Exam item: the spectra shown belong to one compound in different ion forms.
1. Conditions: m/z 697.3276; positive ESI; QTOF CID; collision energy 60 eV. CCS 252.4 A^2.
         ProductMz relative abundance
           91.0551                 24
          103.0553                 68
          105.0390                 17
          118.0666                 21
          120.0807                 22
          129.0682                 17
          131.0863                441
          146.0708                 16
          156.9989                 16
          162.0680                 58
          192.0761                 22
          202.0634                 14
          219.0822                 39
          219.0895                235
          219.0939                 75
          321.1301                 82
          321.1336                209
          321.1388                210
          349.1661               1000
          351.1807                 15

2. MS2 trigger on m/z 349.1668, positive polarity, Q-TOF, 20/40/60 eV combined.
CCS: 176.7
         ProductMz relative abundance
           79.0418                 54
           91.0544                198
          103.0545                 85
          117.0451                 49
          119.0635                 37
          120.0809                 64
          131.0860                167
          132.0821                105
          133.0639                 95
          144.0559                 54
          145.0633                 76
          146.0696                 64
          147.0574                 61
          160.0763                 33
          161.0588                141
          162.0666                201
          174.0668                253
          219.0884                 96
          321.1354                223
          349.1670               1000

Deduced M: 348.1602 from 697.3276 as [2M+H]+; 348.1595 from 349.1668 as [M+H]+.
Write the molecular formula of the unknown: C20H20N4O2. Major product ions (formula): from the [2M+H]+ precursor, 349.1661 C20H21N4O2+; 219.0895 C10H11N4O2+; 162.0680 C8H8N3O+; 131.0863 C10H11+; 103.0553 C8H7+. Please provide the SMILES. O=C(COc1cccc(-n2cncn2)c1)NC1(c2ccccc2)CCC1.
